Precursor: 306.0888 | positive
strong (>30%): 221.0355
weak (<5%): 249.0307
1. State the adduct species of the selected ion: [M+H]+
2. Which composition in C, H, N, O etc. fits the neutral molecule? C12H14F3N3OS
3. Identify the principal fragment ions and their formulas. 221.0355 C8H8F3N2S+
4. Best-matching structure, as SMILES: O=C(NC1CC1)C1CCCN1c1ncc(C(F)(F)F)s1
5. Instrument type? Orbitrap ID-X
6. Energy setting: NCE 30
